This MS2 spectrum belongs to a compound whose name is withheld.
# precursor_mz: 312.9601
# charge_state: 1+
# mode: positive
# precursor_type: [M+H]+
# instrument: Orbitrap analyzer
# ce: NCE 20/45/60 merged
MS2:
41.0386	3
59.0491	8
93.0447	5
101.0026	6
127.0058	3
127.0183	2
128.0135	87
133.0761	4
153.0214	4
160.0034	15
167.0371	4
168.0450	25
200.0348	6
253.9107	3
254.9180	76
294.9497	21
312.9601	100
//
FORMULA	C8H10ClIN2O
SMILES	CC(CO)Nc1cc(I)c(Cl)cn1
